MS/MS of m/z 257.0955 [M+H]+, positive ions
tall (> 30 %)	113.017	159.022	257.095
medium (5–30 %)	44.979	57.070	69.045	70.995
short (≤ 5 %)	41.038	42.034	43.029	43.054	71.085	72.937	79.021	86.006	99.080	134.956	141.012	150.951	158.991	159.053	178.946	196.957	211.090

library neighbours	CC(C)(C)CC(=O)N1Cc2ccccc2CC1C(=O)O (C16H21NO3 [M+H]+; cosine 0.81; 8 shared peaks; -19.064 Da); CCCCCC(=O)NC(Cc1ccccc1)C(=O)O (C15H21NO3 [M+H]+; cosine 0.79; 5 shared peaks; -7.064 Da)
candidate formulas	C11H16N2O3S (+0.2 ppm), C9H10F2N6O (-0.7 ppm), C10H18ClFO4 (+1.8 ppm), C9H18FO5P (+2.5 ppm), C11H14ClFN4 (-3.4 ppm); 13 CHNOPSFCl formulas within 5 ppm
formula	C11H16N2O3S
fragments	211.090 C10H15N2OS+; 159.022 C5H7N2O2S+; 113.017 C4H5N2S+; 86.006 C3H4NS+; 57.070 C4H9+
smiles	CC(C)(C)CC(=O)Nc1nc(CC(=O)O)cs1
instrument	Orbitrap ID-X, MSn scans merged into one pseudo-MS2
collision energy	NCE 15/20/40/60 merged
